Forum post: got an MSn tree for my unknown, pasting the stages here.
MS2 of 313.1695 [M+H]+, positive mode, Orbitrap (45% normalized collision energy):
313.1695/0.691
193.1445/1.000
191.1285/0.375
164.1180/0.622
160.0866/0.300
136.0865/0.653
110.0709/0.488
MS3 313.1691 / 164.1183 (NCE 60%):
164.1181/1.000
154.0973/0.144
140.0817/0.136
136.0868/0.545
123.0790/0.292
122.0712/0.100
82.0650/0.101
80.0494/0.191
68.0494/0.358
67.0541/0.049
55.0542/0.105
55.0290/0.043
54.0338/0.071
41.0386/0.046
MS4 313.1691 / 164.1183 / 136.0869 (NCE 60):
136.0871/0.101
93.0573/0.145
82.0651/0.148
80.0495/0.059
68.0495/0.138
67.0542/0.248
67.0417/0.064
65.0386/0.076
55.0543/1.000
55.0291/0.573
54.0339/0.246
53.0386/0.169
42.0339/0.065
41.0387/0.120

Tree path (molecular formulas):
C14H25N4O2S+, minus C5H11NO2S gives C9H14N3+, minus C2H4 gives C7H10N3+
1. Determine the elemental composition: C14H24N4O2S
2. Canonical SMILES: CC(C)CS(=O)(=O)N1CCCC(c2nnc3n2CCC3)C1
